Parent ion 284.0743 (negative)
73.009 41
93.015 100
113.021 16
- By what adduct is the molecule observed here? [M-H]-
- Enter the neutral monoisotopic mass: 285.0813
- Predicted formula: C13H13F2NO4
- Label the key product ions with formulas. 113.021 C6H3F2-
- Suggested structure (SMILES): COC1(C(=O)O)CCN(C(=O)c2cc(F)cc(F)c2)C1
- Name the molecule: 1-(3,5-difluorobenzoyl)-3-methoxypyrrolidine-3-carboxylic acid
- MS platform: Bruker timsTOF Pro 2
- Collision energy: 60 eV
- CCS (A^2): 163.5
